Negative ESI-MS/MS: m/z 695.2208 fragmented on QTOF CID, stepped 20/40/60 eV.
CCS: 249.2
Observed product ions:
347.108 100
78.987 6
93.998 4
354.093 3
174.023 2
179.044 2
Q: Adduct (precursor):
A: [2M-H]-
Q: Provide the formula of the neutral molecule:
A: C17H20N2O4S
Q: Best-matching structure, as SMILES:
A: CS(=O)(=O)NCc1ccc(C(=O)NC2CCCc3ccccc32)o1
